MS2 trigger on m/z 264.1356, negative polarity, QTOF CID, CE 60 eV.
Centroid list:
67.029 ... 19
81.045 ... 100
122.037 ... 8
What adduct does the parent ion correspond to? [M-H]-. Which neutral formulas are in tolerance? C13H19N3O3 (+0.9 ppm), C10H20FN3O4 (-3.4 ppm), C8H20ClN7O (+4.1 ppm), C12H24ClNO3 (-6.0 ppm); 10 CHNOPSFCl formulas within 10 ppm. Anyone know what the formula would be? C13H19N3O3. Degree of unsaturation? 6. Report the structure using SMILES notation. C1CCCC(N(CC(=O)O)C(=O)c2cncn2C)C1.
